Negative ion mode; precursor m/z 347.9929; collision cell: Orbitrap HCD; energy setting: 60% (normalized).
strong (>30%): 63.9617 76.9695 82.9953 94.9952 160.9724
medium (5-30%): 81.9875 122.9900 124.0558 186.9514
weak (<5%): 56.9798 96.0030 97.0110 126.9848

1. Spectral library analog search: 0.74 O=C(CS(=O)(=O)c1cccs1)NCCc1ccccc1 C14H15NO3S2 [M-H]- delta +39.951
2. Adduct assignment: [M+Cl]-
3. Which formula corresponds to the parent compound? C13H12FNO3S2
4. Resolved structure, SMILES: c1csc(S(=O)(=O)CC(=O)Nc2cc(F)ccc2C)c1
5. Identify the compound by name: N-(5-fluoro-2-methylphenyl)-2-(thiophen-2-ylsulfonyl)acetamide
